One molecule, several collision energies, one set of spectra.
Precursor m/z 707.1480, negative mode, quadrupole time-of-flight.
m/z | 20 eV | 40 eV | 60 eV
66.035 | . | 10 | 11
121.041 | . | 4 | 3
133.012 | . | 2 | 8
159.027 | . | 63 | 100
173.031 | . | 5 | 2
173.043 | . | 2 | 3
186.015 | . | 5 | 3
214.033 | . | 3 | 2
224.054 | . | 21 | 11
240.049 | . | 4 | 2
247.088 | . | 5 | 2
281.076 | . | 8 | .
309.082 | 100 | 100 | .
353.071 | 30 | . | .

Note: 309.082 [C16H13N4OS-] is the top peak at low CE, replaced by 159.027 [C10H7S-] once the energy is high.
Q: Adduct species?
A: [2M-H]-
Q: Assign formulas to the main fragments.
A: 353.071 C17H13N4O3S-, 309.082 C16H13N4OS-, 224.054 C14H10NS-, 159.027 C10H7S-, 66.035 C4H4N-
Q: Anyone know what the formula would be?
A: C17H14N4O3S
Q: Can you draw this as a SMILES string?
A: O=C(O)c1cn(C2CN(C(=O)c3sccc3-c3ccccc3)C2)nn1
Q: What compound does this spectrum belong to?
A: 1-[1-(3-phenylthiophene-2-carbonyl)azetidin-3-yl]-1H-1,2,3-triazole-4-carboxylic acid
